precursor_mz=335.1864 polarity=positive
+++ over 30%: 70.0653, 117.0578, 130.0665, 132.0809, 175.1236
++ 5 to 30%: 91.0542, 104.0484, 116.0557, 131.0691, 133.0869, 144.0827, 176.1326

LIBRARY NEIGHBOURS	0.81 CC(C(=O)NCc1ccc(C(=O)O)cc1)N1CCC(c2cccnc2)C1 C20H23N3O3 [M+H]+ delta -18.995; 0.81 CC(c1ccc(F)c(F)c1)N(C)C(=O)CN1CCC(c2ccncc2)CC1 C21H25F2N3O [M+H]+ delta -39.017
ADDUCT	[M+H]+
NEUTRAL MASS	334.1794
CANDIDATE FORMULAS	C20H22N4O (-0.7 ppm), C12H24ClFN8 (-1.6 ppm), C20H27FOS (+7.4 ppm); 31 CHNOPSFCl formulas within 10 ppm
FORMULA	C20H22N4O
SMILES	Cn1c(CN2CCC(c3ccncc3)CC2)nc2ccccc2c1=O
INSTRUMENT	Bruker timsTOF Pro 2
COLLISION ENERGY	60 eV
CCS	210.4
